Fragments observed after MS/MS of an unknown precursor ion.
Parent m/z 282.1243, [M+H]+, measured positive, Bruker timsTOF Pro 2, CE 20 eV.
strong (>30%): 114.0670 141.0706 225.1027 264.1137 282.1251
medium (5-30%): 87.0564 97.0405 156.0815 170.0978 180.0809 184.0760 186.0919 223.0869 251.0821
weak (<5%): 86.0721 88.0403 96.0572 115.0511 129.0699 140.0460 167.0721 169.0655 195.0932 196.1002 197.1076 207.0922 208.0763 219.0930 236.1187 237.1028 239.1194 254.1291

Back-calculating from [M+H]+, 282.1243 - 1.0073 yields a neutral mass of 281.1170 Da.
Q: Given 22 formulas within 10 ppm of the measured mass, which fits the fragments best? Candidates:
C8H17ClFN7O +1.1 ppm, 91%
C7H17FN7O2P +1.7 ppm, 98%
C13H16FN3O3 -1.9 ppm, 89%
C16H15N3O2 +2.1 ppm, 98%
C9H12FN9O +7.6 ppm, 94%
Fragment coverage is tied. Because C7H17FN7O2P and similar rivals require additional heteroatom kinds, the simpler C16H15N3O2 is chosen (+2.1 ppm; RDBE 11).
Given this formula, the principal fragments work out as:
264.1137 C16H14N3O+, loss of water (H2O)
251.0821 C15H11N2O2+, loss of methylamine (CH5N)
225.1027 C14H13N2O+, loss of C2H3NO
223.0869 C14H11N2O+, loss of C2H5NO
141.0706 C11H9+, loss of C5H7N3O2
114.0670 C4H8N3O+, loss of C12H8O
97.0405 C4H5N2O+, loss of C12H11NO
Suggested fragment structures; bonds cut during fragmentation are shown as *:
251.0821 *C(=O)Cc1noc(Cc2ccc3ccccc3c2)n1
225.1027 *Cc1noc(Cc2ccc3ccccc3c2)n1
223.0869 *Cc1noc(Cc2ccc3ccccc3c2)n1
141.0706 *Cc1ccc2ccccc2c1
Annotated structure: N-methyl-2-{5-[(naphthalen-2-yl)methyl]-1,2,4-oxadiazol-3-yl}acetamide (C16H15N3O2), CNC(=O)Cc1noc(Cc2ccc3ccccc3c2)n1
